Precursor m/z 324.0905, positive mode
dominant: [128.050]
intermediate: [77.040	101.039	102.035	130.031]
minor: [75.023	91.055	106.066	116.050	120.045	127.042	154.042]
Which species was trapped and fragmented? [M+H]+. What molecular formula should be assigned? C18H14ClN3O. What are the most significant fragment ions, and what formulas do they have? 128.050 C9H6N+, 102.035 C7H4N+, 101.039 C8H5+. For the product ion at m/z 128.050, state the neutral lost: C9H9ClN2O. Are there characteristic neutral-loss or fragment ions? 77.040 = phenyl. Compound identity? 4-(2-{[(2-chloro-4-methylphenyl)amino]methyl}-1,3-oxazol-5-yl)benzonitrile. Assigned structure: Cc1ccc(NCc2ncc(-c3ccc(C#N)cc3)o2)c(Cl)c1. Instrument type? Bruker timsTOF Pro 2. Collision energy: 60 eV. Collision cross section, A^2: 184.4.
